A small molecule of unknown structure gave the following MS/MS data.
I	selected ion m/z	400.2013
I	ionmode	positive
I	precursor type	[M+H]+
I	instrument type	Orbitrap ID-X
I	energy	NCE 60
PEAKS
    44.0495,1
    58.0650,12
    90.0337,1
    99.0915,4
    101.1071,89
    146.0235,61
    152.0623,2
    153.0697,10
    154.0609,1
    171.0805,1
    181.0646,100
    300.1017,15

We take [M+H]+, so the intact neutral weighs 400.2013 - 1.0073 = 399.1940 Da.
5 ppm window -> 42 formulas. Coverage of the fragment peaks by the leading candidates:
C25H25N3O2 -1.6 ppm, 100%
C18H22FN9O +2.2 ppm, 74%
C11H30N9O3PS +2.6 ppm, 74%
C12H24F3N9O3 -3.5 ppm, 70%
C22H26FN3O3 -4.5 ppm, 95%
Fragment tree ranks C25H25N3O2 first (-1.6 ppm, RDBE 15).
Going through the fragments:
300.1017 C20H14NO2+, loss of C5H12N2
181.0646 C13H9O+, loss of C12H17N3O
153.0697 C12H9+, loss of C13H17N3O2
146.0235 C8H4NO2+, loss of C17H22N2
101.1071 C5H13N2+, loss of C20H13NO2
99.0915 C5H11N2+, loss of C20H15NO2
58.0650 C3H8N+, loss of C22H18N2O2
Matched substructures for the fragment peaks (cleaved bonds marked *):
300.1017 *C(=O)c1ccccc1NC(=O)c1ccc(-c2ccccc2)cc1
181.0646 *C(=O)c1ccc(-c2ccccc2)cc1
153.0697 *c1ccc(-c2ccccc2)cc1
146.0235 *C(=O)Nc1ccccc1C(*)=O
We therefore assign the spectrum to CN1CCN(C(=O)c2ccccc2NC(=O)c2ccc(-c3ccccc3)cc2)CC1, a compound of formula C25H25N3O2.
